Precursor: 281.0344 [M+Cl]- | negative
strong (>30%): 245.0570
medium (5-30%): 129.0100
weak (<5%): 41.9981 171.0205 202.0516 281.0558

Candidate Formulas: C5H16ClN4O3P (+0.6 ppm), C9H11FN2O5 (-0.8 ppm), C15H9F3 (-2.6 ppm); 14 CHNOPSFCl formulas within 5 ppm
Formula: C9H11FN2O5
Fragments: 245.0570 C9H10FN2O5-; 171.0205 C9H3N2O2-; 129.0100 C7HN2O-
Class: Nucleosides, nucleotides, and analogues > 5-deoxyribonucleosides
Smiles: CC1OC(n2cc(F)c(=O)[nH]c2=O)C(O)C1O
Name: doxifluridine
Instrument: Orbitrap ID-X
Collision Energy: stepped or merged NCE 15/20/60
